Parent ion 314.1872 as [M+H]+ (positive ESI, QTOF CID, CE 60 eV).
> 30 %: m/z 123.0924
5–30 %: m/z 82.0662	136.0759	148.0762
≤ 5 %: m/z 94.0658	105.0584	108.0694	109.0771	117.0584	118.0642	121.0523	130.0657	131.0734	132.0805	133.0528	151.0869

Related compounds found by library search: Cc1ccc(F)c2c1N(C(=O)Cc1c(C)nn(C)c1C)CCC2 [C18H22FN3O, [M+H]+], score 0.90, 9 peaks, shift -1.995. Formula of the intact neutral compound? C18H23N3O2. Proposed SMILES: C1Cc2cc(OC)ccc2N(C(=O)Cc2c(C)nn(C)c2C)C1. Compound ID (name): 1-(6-methoxy-1,2,3,4-tetrahydroquinolin-1-yl)-2-(1,3,5-trimethyl-1H-pyrazol-4-yl)ethan-1-one.
